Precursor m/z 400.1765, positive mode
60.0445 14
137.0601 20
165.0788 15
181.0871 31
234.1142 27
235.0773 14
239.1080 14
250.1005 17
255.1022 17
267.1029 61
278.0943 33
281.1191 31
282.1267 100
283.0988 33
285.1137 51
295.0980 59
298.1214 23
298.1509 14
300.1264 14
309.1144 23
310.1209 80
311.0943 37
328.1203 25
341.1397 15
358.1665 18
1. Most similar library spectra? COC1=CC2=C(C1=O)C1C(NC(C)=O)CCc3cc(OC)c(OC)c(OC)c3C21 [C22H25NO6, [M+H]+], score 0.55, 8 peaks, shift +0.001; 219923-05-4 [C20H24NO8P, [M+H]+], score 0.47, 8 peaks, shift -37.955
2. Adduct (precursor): [M+H]+
3. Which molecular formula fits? C22H25NO6
4. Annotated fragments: 328.1203 C18H18NO5+, 295.0980 C18H15O4+, 285.1137 C17H17O4+, 281.1191 C18H17O3+, 267.1029 C17H15O3+, 234.1142 C13H16NO3+, 181.0871 C10H13O3+, 137.0601 C8H9O2+
5. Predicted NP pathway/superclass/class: Alkaloids; Tyrosine alkaloids; Phenethylisoquinoline alkaloids
6. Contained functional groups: amide; methoxy; benzene ring
7. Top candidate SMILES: COc1cc2c(c(OC)c1OC)-c1ccc(OC)c(=O)cc1C(NC(C)=O)CC2
8. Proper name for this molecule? colchicine
9. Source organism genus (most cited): Colchicum
10. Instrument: Orbitrap ID-X
11. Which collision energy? NCE 45
